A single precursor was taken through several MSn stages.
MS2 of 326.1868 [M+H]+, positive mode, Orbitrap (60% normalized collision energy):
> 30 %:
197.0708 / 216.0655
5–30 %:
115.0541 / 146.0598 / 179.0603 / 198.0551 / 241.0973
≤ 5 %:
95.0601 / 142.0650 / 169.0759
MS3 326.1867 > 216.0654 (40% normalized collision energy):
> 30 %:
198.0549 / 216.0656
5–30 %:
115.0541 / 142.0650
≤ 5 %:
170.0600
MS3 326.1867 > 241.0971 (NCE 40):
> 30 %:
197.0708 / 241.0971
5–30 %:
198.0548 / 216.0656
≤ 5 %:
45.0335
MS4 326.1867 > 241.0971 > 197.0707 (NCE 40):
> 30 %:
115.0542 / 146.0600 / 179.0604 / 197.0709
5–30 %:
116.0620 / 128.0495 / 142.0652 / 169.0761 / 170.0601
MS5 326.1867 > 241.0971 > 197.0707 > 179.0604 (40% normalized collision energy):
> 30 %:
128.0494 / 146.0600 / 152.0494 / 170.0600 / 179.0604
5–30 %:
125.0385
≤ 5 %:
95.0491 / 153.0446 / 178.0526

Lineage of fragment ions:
C19H24N3O2+ -(C5H11N)-> C14H13N2O2+ -(C2H4O)-> C12H9N2O+ -(H2O)-> C12H7N2+
Formula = C19H23N3O2
Smiles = CCN(CCNC(=O)c1ccc(-c2ccccc2)[nH]c1=O)C1CC1
